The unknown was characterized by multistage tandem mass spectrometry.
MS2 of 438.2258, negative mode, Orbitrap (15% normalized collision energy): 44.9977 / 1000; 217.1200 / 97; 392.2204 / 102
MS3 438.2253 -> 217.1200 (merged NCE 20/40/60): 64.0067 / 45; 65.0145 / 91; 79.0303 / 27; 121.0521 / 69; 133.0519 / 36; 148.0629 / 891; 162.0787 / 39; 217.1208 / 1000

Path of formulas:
C22H28N7O3- -(C12H15NO3)-> C10H13N6-
State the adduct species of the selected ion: [M+HCOO]-
Neutral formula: C21H27N7O
Output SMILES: Cc1cc(C)cc(C(C)NC(=O)N2CCN(c3ncnc4c3cnn4C)CC2)c1
